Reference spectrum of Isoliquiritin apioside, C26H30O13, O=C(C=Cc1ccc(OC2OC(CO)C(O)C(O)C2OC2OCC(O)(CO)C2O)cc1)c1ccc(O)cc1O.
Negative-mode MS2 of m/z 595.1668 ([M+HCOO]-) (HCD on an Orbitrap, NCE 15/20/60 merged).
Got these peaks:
91.0189 14 C6H3O-
119.0503 93 C8H7O-
135.0089 100 C7H3O3-
148.0168 12
153.0195 72 C7H5O4-
254.0591 4 C15H10O4-
255.0668 75 C15H11O4-
549.1614 31 C26H29O13-
